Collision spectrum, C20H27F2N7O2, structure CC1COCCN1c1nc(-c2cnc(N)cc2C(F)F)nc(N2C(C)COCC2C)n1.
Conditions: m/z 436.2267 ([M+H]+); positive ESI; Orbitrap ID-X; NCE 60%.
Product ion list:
# MZ	Int. [%]	label
57.0334	8	C3H5O+
69.0443	10
72.0442	7	C3H6NO+
83.0599	12
127.0859	14
152.0812	8
170.0520	12
190.0522	10
192.0677	28
232.0992	9
238.0901	8
296.1282	7
376.1679	8
436.2268	100	C20H28F2N7O2+
